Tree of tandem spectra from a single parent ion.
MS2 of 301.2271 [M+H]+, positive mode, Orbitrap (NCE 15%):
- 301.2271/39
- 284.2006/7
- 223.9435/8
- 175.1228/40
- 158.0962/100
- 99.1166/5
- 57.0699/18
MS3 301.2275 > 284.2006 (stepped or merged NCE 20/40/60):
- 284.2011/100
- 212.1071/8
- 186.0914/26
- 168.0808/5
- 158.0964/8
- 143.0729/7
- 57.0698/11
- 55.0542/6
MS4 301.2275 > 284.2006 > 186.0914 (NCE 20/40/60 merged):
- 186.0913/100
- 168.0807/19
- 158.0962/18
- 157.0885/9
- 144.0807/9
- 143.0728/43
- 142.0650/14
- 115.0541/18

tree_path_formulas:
C19H29N2O+ -(H3N)-> C19H26NO+ -(C7H14)-> C12H12NO+
1. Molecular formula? C19H28N2O
2. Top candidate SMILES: CCCC(CCC)C(=O)NCCc1c[nH]c2ccc(C)cc12
